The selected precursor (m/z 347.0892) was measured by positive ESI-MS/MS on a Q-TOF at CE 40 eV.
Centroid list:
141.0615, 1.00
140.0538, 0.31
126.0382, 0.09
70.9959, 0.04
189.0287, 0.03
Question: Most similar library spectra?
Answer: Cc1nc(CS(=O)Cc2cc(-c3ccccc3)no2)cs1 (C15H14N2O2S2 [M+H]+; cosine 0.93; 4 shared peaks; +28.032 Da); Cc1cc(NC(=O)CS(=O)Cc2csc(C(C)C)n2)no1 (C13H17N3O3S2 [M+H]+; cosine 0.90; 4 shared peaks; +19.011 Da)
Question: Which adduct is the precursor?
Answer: [M+H]+
Question: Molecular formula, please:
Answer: C17H18N2O2S2
Question: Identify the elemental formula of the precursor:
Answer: C17H19N2O2S2+
Question: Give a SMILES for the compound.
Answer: CC(C)c1nc(CS(=O)Cc2cc(-c3ccccc3)no2)cs1
